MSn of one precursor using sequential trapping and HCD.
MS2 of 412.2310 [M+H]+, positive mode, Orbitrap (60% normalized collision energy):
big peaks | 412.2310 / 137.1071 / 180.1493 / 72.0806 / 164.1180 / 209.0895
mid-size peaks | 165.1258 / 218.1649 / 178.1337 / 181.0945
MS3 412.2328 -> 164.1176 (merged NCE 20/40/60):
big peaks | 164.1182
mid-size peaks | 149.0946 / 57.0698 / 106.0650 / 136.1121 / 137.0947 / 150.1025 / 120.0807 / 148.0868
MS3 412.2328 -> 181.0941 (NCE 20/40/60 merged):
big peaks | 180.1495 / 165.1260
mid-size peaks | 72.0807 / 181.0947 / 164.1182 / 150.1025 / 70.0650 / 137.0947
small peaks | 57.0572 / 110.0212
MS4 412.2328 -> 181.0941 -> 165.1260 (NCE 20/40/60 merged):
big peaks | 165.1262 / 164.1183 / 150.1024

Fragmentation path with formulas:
C20H29F3N5O+ -(C11H15F3N2O)-> C9H14N3+
C20H29F3N5O+ -(C13H17N3O)-> C7H12F3N2+
1. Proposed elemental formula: C20H28F3N5O
2. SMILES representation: CC(C)(C)c1ccc(N2CC3CN(C4CCN(CC(F)(F)F)C4=O)CC3C2)nn1
